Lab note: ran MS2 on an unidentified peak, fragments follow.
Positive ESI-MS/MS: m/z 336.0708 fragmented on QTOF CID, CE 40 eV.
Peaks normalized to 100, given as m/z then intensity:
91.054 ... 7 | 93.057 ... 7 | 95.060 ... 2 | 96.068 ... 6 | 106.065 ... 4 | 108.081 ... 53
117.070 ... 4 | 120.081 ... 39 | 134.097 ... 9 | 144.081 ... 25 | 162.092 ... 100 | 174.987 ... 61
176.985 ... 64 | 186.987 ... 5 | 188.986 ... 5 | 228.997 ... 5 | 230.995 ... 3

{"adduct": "[M+H]+", "formula": "C15H18BrN3O", "smiles": "Cc1ccc(NC(=O)CCn2nc(C)c(Br)c2C)cc1", "name": "3-(4-bromo-3,5-dimethyl-1H-pyrazol-1-yl)-N-(4-methylphenyl)propanamide"}
